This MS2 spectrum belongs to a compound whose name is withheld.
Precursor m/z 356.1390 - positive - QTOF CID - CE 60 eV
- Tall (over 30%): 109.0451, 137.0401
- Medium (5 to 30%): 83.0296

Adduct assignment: [M+H]+
Which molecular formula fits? C17H17F4N3O
Suggested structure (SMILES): Cc1cc(F)ccc1C(=O)N1CCCC(c2ncc(C(F)(F)F)[nH]2)C1
